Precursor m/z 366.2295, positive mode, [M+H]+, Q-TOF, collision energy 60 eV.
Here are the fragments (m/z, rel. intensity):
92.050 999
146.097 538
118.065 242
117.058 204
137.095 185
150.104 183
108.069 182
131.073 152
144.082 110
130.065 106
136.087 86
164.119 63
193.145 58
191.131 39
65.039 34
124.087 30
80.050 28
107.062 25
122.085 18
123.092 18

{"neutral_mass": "365.2216", "formula": "C21H27N5O", "rdbe": "11", "smiles": "Cc1cc(N2CCN(C(=O)C3(c4cccnc4)CCCC3)CC2)nc(C)n1"}
